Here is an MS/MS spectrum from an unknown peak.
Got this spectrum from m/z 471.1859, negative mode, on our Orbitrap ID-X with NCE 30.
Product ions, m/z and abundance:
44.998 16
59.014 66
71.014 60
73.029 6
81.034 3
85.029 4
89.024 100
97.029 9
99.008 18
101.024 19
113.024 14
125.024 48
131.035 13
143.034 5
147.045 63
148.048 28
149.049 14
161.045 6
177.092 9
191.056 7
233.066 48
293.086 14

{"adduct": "[M-H]-", "fragments": "147.045 C9H7O2-, 89.024 C3H5O3-, 59.014 C2H3O2-", "diagnostic_ions": "113.024 = hexuronic-acid or hexose ring fragment; 59.014 = acetate or sugar cross-ring ion", "formula": "C22H32O11", "rdbe": "7", "groups": "phenol, alcohol, glycoside, benzene ring, prenyl", "smiles": "C(O)C1(O)COC(OCC2OC(Oc3ccc(O)c(CC=C(C)C)c3)C(O)C(O)C2O)C1O"}
